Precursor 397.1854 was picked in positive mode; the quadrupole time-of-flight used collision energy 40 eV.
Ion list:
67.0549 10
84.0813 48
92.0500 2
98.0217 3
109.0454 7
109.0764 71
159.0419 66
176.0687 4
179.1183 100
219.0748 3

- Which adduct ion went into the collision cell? [M+H]+
- What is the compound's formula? C19H23F3N4O2
- Proposed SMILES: CC(C)c1nc(C2(NC(=O)NC(c3ccccc3)C(F)(F)F)CCCC2)no1
